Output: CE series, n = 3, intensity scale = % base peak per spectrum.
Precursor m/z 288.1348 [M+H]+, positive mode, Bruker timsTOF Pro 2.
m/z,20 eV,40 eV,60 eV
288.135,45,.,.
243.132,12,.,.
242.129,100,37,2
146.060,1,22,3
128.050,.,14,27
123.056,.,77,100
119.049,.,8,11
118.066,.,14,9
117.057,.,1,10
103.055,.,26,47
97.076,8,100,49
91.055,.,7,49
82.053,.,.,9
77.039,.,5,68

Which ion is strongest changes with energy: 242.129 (C14H16N3O+) at the low end, 123.056 (C6H7N2O+) at the high end.
{"formula": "C15H17N3O3", "smiles": "Cc1cc(C(=O)Nc2cccc(C(C)C(=O)O)c2)n(C)n1"}
